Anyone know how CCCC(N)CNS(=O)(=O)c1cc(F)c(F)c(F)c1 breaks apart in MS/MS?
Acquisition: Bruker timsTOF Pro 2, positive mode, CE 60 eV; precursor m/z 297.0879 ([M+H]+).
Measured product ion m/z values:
dominant (> 30 %)	81.014 / 131.011 [C6H2F3+] / 159.017
